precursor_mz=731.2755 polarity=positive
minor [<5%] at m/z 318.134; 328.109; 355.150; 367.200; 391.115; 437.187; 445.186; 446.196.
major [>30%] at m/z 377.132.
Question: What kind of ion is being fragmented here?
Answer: [2M+Na]+
Question: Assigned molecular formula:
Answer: C17H23FN2O3S
Question: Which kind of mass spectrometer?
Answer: Bruker timsTOF Pro 2
Question: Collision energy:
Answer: 20 eV
Question: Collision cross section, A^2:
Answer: 258.4
